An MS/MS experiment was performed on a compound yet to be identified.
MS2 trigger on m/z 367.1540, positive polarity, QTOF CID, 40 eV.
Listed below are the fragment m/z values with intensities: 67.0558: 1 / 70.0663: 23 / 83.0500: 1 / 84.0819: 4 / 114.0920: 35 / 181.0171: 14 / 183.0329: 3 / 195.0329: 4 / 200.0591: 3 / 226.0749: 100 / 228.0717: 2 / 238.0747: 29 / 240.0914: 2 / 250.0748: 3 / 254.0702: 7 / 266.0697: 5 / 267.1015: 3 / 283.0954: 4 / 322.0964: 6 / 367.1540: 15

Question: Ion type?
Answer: [M+H]+
Question: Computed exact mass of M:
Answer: 366.1459
Question: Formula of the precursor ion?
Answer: C17H24ClN4O3+
Question: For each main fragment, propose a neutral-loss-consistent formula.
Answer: 238.0747 C11H13ClN3O+; 226.0749 C10H13ClN3O+; 181.0171 C8H6ClN2O+; 114.0920 C6H12NO+; 70.0663 C4H8N+
Question: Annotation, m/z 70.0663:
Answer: C4H8N+
Question: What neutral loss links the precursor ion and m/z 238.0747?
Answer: C6H11NO2
Question: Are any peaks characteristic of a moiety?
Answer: 70.0663 = pyrrolinium (proline/pyrrolidine immonium)
Question: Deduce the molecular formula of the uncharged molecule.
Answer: C17H23ClN4O3
Question: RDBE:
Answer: 8
Question: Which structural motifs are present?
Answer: amide, lactam, aniline nitrogen, pyridine, aryl chloride
Question: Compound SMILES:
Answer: CN(C)C(=O)c1cnc(NC2CCN(C3CCOCC3)C2=O)c(Cl)c1
